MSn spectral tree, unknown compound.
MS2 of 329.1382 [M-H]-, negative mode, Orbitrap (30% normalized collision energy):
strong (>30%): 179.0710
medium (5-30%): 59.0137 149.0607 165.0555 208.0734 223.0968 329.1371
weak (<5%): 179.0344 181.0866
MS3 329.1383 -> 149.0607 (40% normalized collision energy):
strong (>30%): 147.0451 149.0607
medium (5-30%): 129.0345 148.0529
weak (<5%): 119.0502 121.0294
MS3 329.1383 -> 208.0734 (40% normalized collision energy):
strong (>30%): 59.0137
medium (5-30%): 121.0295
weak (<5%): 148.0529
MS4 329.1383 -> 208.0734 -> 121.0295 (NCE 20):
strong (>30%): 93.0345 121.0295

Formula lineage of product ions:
C19H21O5- -(C10H12O3)-> C9H9O2-
C19H21O5- -(C8H9O)-> C11H12O4- -(C4H7O2)-> C7H5O2-
FORMULA	C19H22O5
CLASS	Methoxyphenols
NAME	3-(4-hydroxy-3-methoxyphenyl)propyl 3-(4-hydroxyphenyl)propanoate
SMILES	COc1cc(CCCOC(=O)CCc2ccc(O)cc2)ccc1O
REPORTED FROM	Dendrobium plicatile
